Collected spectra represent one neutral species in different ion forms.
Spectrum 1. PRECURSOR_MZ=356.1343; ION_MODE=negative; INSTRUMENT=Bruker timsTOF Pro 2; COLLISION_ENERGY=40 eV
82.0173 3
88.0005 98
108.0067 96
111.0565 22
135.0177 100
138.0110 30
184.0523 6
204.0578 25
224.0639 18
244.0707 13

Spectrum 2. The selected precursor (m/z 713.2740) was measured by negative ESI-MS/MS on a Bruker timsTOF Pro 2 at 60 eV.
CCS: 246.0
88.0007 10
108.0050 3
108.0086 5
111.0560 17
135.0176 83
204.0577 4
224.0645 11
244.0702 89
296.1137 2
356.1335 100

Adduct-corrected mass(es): 357.1416 from 356.1343 as [M-H]-, 357.1406 from 713.2740 as [2M-H]-.
1. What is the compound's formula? C15H18F3N5O2
2. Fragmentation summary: from the [2M-H]- precursor, 356.1335 C15H17F3N5O2-, 244.0702 C10H9F3N3O-, 224.0645 C10H8F2N3O-, 135.0176 C4H2F3N2-, 111.0560 C5H7N2O-
3. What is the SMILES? CCn1cc(OC2CCCC2NC(=O)c2[nH]ncc2C(F)(F)F)cn1
